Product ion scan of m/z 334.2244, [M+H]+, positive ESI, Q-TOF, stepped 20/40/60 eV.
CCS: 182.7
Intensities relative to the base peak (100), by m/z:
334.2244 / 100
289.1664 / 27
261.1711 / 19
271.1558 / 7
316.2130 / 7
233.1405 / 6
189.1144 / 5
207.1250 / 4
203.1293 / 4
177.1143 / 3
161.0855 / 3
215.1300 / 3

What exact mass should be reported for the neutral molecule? 333.2165. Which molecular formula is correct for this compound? C17H27N5O2. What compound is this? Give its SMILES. CCNC(=O)C1CCCN(c2cc(N3CCCC3CO)ncn2)C1.
